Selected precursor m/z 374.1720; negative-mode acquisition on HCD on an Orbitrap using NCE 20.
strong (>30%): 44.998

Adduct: [M+HCOO]-
Candidate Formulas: C16H25F2N3S (+0.2 ppm), C18H23N3O3 (-0.4 ppm), C10H27N5O5S (+1.5 ppm), C15H24FN3O4 (-3.9 ppm), C18H26ClF2N (+4.9 ppm); 17 CHNOPSFCl formulas within 5 ppm
Formula: C18H23N3O3
Rdbe: 9
Smiles: C(=O)(NCc1ccccc1)NCC(c1ccco1)N1CCOCC1
